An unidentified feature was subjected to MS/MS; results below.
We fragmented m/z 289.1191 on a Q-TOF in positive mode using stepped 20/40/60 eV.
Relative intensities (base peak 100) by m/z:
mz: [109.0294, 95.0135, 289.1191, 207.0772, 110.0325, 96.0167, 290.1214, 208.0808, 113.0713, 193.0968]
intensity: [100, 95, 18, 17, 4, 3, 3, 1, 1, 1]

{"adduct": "[M+H]+", "formula": "C15H16N2O4", "smiles": "o1c(C)ccc1C(=O)N1CCN(C(=O)c2ccoc2)CC1", "name": "1-(furan-3-carbonyl)-4-(5-methylfuran-2-carbonyl)piperazine"}
